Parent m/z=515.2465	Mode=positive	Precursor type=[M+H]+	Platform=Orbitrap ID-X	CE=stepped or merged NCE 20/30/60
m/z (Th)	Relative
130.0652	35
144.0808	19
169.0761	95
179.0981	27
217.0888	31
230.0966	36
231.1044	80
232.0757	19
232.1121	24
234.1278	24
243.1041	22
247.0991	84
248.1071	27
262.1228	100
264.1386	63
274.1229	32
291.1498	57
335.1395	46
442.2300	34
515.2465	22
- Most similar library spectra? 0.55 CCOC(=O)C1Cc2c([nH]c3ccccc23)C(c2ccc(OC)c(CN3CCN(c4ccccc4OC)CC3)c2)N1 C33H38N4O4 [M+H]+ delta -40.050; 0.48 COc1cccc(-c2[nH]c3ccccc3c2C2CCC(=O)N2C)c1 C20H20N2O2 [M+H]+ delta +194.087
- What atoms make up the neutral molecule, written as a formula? C30H31FN4O3
- For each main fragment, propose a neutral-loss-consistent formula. 264.1386 C18H18NO+, 262.1228 C18H16NO+, 169.0761 C11H9N2+
- Fingerprint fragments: 130.0652 = indolylmethyl (quinolinium)
- Translate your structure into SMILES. c1cccc2c3c([nH]c12)C(c1ccc(OC)c(CN2CCN(c4ccccc4F)CC2)c1)NC(C(=O)O)C3
- Chemical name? trans-Ned 19
